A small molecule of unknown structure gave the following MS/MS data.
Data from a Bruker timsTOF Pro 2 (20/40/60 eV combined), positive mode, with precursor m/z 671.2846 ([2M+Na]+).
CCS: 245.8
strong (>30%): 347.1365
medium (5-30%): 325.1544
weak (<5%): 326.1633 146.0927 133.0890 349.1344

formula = C19H20N2O3
smiles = C(Oc1ccc(NC(C)=O)cc1)C(=O)N1c2ccccc2CC1C
